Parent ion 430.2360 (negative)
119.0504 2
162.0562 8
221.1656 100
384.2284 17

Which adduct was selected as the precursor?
[M+HCOO]-
Formulas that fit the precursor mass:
C22H31N3O3 (+3.3 ppm), C14H36ClN7OS (-3.3 ppm), C19H35ClF3NO (+4.9 ppm), C16H36FN3O4S (-8.5 ppm); 43 CHNOPSFCl formulas within 10 ppm
Formula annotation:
C22H31N3O3
Putative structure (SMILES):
CC(=O)NC1(CNC(=O)NCCc2ccc(O)cc2)C2CC3CC(C2)CC1C3
MS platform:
Bruker timsTOF Pro 2
CE:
40 eV
CCS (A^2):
196.1
